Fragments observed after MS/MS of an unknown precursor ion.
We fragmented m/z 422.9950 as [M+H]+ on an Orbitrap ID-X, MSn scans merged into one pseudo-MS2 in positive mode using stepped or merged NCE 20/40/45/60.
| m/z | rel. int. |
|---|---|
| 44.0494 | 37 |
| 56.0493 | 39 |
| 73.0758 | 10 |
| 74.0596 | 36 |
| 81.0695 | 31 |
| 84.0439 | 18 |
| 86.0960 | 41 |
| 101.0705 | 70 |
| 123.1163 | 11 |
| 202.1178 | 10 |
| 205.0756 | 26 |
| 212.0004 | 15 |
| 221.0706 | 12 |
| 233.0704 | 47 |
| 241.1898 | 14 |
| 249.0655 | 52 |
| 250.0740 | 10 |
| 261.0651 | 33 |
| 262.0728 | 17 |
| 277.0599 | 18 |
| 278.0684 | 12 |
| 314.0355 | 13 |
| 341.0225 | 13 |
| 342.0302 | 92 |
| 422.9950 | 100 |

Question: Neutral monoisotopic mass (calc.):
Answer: 421.9879
Question: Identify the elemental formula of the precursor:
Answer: C16H11N2O8S2+
Question: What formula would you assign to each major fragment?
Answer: 342.0302 C16H10N2O5S+; 261.0651 C16H9N2O2+; 233.0704 C15H9N2O+
Question: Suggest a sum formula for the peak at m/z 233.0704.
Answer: C15H9N2O+
Question: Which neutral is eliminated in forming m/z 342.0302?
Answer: HO3S
Question: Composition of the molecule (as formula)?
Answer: C16H10N2O8S2
Question: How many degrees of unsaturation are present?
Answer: 13
Question: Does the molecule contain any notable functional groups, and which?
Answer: ketone, sulfonic acid, benzene ring, indole
Question: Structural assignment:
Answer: O=C1C(c2[nH]c3ccc(S(=O)(=O)O)cc3c2O)=Nc2ccc(S(=O)(=O)O)cc21
Question: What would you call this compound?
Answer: Indigotindisulfonic acid
